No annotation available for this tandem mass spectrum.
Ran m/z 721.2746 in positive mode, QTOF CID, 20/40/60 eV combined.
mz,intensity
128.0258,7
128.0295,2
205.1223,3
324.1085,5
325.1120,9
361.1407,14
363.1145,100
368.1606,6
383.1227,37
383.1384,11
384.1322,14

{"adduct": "[2M+H]+", "formula": "C18H21ClN4O2", "smiles": "CN(Cc1cc(Cl)cn1C)C(=O)C1CCCN1C(=O)c1ccccn1", "name": "(2S)-N-[(4-chloro-1-methyl-1H-pyrrol-2-yl)methyl]-N-methyl-1-(pyridine-2-carbonyl)pyrrolidine-2-carboxamide"}
